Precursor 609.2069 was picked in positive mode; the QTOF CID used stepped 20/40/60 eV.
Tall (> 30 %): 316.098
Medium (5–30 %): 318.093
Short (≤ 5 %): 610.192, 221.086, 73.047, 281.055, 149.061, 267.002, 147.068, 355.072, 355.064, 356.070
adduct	[2M+Na]+
formula	C15H19NO3S
precursor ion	C30H38N2NaO6S2+
smiles	C1(NC(=O)C(C)SCc2cccc3c2OCCO3)CC1
